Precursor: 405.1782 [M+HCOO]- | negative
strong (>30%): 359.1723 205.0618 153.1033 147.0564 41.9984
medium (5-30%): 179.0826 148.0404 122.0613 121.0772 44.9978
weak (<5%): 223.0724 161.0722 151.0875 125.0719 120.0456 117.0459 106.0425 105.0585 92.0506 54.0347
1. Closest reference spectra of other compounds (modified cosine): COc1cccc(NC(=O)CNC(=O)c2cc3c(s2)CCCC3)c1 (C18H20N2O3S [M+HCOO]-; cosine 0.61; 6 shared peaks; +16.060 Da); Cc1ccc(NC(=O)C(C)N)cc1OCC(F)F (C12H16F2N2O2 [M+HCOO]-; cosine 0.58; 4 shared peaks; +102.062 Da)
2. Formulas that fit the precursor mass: C18H24N4O4 (+0.7 ppm), C15H28ClF3N2O2 (+2.4 ppm), C11H21F5N8 (-2.6 ppm), C12H25N8O3P (+3.5 ppm); 32 CHNOPSFCl formulas within 5 ppm
3. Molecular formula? C18H24N4O4
4. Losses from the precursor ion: CH2O2 (formic acid from the adduct) to 359.1723
5. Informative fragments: 41.9984 = cyanate
6. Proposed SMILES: NC(=O)COc1cccc(CNC(=O)N2CCCC2C(=O)NC2CC2)c1
7. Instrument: Orbitrap ID-X, MSn scans merged into one pseudo-MS2
8. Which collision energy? stepped or merged NCE 15/20/40/60
